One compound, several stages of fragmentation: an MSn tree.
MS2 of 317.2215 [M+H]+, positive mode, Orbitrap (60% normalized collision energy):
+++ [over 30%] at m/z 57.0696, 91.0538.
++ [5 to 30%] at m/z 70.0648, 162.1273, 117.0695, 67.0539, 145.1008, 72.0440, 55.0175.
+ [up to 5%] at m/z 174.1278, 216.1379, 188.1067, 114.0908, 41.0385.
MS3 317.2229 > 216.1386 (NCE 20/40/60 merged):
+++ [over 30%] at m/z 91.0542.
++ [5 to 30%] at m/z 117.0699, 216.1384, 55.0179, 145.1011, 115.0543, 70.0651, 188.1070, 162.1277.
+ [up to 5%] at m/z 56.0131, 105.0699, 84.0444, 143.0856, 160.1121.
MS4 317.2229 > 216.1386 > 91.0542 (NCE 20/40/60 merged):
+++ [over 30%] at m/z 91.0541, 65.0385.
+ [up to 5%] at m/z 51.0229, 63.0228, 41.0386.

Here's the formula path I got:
C19H29N2O2+ -(C5H11NO)-> C14H18NO+ -(C7H11NO)-> C7H7+
What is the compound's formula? C19H28N2O2
What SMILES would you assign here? CC(C)(C)C(=O)NCCC(=O)N1CCCC1Cc1ccccc1
